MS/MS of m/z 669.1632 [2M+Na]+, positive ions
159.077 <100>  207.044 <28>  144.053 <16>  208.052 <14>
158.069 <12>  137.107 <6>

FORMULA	C15H18ClN3OS
FRAGMENTS	158.069 C7H9N3Na+; 144.053 C6H7N3Na+
GROUPS	benzene ring, aryl chloride
SMILES	Cc1nnc(CS(=O)C(C)c2ccc(Cl)cc2)n1C1CC1
INSTRUMENT	Bruker timsTOF Pro 2
COLLISION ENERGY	60 eV
CCS	254.0
